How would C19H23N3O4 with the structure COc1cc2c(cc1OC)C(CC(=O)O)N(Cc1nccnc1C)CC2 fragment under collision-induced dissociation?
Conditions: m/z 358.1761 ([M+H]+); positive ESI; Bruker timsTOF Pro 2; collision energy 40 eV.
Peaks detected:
peak 107.061 274 = C6H7N2+
peak 136.087 296 = C7H10N3+
peak 160.087 76 = C9H10N3+
peak 175.073 82
peak 189.091 59 = C12H13O2+
peak 190.088 223 = C11H12NO2+
peak 191.097 175 = C11H13NO2+
peak 192.102 100 = C11H14NO2+
peak 282.124 74 = C16H16N3O2+
peak 283.131 70
peak 298.155 999 = C17H20N3O2+
CCS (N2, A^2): 187.2
